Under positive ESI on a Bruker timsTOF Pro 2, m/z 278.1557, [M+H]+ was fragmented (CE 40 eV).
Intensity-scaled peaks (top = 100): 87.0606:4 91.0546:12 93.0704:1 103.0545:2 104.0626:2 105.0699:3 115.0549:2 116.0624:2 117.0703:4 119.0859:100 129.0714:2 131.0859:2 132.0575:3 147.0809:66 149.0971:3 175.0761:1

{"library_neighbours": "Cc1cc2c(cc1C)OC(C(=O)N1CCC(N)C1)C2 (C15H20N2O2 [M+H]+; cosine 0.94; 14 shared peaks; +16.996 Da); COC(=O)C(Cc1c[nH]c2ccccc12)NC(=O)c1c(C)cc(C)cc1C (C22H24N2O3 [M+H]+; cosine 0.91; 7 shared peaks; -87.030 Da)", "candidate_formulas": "C9H20FN7S (-0.3 ppm), C16H20FNO2 (+2.2 ppm), C6H18F3N7O2 (+3.7 ppm), C8H19N7O4 (-5.2 ppm), C11H23N3O3S (+8.7 ppm); 12 CHNOPSFCl formulas within 10 ppm", "formula": "C16H20FNO2", "fragments": "147.0809 C10H11O+, 119.0859 C9H11+, 117.0703 C9H9+, 91.0546 C7H7+, 87.0606 C5H8F+", "diagnostic_ions": "91.0546 = benzyl/tropylium", "smiles": "Cc1cc2c(cc1C)C(C(=O)NC1CC(C)(F)C1)CO2"}
